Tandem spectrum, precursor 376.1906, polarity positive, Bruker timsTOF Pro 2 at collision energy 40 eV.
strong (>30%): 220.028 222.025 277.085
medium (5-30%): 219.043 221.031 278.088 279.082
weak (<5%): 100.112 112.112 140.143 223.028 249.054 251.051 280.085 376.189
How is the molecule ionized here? [M+H]+. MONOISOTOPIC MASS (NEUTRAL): 375.1826. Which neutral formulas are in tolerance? C19H26ClN5O (+2.0 ppm), C11H24F3N7O4 (-2.3 ppm), C19H34ClNS2 (+3.2 ppm), C17H30FN3OS2 (+5.0 ppm), C12H25N9O3S (+8.6 ppm); 66 CHNOPSFCl formulas within 10 ppm. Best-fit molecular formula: C19H26ClN5O. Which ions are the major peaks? 277.085 C13H14ClN4O+; 220.028 C10H7ClN3O+; 219.043 C10H8ClN4+. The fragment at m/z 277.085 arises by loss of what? C6H13N. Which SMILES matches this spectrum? Cc1nn(-c2cccc(Cl)c2)nc1C(=O)NCCCN1CCCC(C)C1.
